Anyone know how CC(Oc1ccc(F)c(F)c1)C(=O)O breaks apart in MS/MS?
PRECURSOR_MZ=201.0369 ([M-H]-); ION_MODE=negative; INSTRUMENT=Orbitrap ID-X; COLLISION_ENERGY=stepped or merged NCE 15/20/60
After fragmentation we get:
201.0367,6 129.0155,100 109.0097,7 89.0033,31 71.0135,5
